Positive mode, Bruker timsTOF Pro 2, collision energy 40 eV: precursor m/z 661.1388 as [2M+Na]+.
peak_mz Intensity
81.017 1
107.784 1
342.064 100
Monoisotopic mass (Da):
319.0739
Elemental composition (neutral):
C13H13N5O3S
In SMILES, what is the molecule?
c1ccccc1-n1nnc2c(=O)n(CCS(C)(=O)=O)cnc21
